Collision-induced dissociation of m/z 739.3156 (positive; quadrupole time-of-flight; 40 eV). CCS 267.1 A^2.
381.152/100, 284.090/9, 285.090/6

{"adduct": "[2M+Na]+", "neutral_mass": "358.1641", "formula": "C18H22N4O4", "precursor_ion": "C36H44N8NaO8+"}
